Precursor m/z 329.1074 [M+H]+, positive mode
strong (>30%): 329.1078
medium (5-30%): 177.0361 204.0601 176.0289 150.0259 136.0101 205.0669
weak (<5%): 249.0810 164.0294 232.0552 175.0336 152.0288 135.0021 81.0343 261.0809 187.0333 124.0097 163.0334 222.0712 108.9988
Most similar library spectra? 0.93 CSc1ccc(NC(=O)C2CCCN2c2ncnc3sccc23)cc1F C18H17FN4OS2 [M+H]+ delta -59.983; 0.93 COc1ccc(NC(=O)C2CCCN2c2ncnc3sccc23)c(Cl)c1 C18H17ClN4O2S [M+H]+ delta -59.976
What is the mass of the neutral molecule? 328.0994
Formulas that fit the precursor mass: C16H22ClO3P (+1.9 ppm), C16H16N4O2S (+2.2 ppm), C9H16F3N6O2P (-7.1 ppm); 73 CHNOPSFCl formulas within 10 ppm
Determine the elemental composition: C16H16N4O2S
Precursor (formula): C16H17N4O2S+
Peak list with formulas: 249.0810 C11H13N4OS+, 204.0601 C10H10N3S+, 176.0289 C8H6N3S+, 136.0101 C6H4N2S+
Predicted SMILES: O=C(NCc1ccco1)C1CCCN1c1ncnc2ccsc12
Can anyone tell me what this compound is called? N-[(furan-2-yl)methyl]-1-{thieno[3,2-d]pyrimidin-4-yl}pyrrolidine-2-carboxamide
Instrument: Bruker timsTOF Pro 2
CE: stepped 20/40/60 eV
CCS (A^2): 173.3
